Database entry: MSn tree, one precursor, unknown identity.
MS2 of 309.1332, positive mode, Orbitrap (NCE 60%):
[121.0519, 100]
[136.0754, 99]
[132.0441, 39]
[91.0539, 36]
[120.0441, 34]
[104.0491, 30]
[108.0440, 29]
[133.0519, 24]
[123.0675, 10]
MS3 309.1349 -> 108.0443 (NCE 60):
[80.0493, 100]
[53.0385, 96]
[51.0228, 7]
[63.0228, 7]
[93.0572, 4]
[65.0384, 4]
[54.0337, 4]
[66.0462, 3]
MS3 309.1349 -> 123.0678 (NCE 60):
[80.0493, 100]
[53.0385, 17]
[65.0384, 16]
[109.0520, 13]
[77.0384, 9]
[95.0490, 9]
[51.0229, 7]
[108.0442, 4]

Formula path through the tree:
C17H17N4O2+ -(C11H11N3O)-> C6H6NO+
C17H17N4O2+ -(C10H8N3O)-> C7H9NO+
{"adduct": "[M+H]+", "formula": "C17H16N4O2", "smiles": "COc1ccccc1NC(=O)Cn1cc(-c2ccccc2)nn1"}
